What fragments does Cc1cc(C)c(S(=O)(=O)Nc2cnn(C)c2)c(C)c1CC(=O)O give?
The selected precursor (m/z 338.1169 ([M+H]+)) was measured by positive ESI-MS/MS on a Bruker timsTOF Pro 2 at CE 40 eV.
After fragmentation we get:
             m/z (Th)    Relative intensity
===========================================
              69.0454                     2
              91.0548                     3
              96.0561                   100
              97.0636                    25
             131.0864                     7
             133.1019                     3
             213.1262                     2
             244.1086                     3
CCS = 170.3
